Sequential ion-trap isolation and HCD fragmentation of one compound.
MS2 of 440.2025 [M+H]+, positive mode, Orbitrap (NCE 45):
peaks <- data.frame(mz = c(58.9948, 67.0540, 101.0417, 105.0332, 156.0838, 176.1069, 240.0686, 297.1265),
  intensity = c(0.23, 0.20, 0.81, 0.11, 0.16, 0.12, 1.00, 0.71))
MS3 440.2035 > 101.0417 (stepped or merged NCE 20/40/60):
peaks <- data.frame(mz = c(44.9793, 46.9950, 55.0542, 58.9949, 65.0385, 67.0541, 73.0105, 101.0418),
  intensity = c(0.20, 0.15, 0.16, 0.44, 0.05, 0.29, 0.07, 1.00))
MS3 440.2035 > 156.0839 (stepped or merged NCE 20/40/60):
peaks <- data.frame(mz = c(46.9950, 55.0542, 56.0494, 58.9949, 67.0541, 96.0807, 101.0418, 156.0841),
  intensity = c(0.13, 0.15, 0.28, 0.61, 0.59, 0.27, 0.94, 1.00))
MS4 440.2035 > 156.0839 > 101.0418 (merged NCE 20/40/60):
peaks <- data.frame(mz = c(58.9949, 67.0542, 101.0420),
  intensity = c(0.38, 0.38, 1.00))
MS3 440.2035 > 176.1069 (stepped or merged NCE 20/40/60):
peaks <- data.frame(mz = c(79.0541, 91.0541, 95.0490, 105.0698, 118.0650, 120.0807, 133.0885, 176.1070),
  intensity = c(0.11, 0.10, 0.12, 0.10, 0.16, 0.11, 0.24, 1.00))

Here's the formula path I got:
C21H34N3O3S2+ -(C16H25N3O3S)-> C5H9S+
C21H34N3O3S2+ -(C13H20N2O3S)-> C8H14NS+ -(C3H5N)-> C5H9S+
C21H34N3O3S2+ -(C10H20N2O2S2)-> C11H14NO+
{"formula": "C21H33N3O3S2", "smiles": "CCN(CC)S(=O)(=O)c1ccc(C(=O)N2CCCN(C3CCSCC3)CC2)cc1"}
